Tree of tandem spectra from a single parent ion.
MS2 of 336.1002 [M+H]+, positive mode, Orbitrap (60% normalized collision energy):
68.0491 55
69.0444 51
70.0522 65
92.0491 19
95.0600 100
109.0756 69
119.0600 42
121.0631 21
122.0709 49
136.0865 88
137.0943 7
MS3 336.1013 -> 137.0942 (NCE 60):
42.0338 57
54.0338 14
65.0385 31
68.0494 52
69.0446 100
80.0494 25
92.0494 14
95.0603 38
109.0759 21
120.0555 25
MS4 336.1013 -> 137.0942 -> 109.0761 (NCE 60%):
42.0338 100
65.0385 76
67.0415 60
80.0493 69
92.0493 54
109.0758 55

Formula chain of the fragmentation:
C15H18N3O4S+ -(C8H7O4S)-> C7H11N3+ -(CH2N)-> C6H9N2+
{"formula": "C15H17N3O4S", "smiles": "Cn1cc(NS(=O)(=O)c2ccc(CC(=O)O)cc2)c(C2CC2)n1"}
